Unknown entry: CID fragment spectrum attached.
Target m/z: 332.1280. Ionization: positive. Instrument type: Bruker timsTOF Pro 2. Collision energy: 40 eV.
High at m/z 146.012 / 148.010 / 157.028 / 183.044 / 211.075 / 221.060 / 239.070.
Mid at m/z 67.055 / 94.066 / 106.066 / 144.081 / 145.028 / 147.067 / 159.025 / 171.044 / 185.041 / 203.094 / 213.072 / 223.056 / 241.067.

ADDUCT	[M+H]+
PRECURSOR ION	C16H19ClN5O+
FORMULA	C16H18ClN5O
GROUPS	amide; benzene ring; piperidine; pyrimidine; aryl chloride
SMILES	Nc1ncnc(N2CCCC(C(=O)Nc3ccccc3)C2)c1Cl
NAME	1-(6-amino-5-chloropyrimidin-4-yl)-N-phenylpiperidine-3-carboxamide
